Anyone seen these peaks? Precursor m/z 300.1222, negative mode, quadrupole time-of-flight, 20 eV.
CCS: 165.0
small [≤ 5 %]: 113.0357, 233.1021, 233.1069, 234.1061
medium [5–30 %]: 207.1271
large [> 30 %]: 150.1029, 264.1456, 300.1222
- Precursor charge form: [M+Cl]-
- Formula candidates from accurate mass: C12H19N5O2 (-4.1 ppm), C10H18F3N5 (+5.2 ppm), C12H24FNO2S (+6.1 ppm), C9H20FN5O3 (-8.4 ppm); 7 CHNOPSFCl formulas within 10 ppm
- Predicted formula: C12H19N5O2
- Which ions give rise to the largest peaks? 264.1456 C12H18N5O2-, 233.1021 C11H13N4O2-, 150.1029 C8H12N3-
- Can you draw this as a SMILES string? CNC(=O)NCC(=O)N1CCC(c2cnc[nH]2)CC1
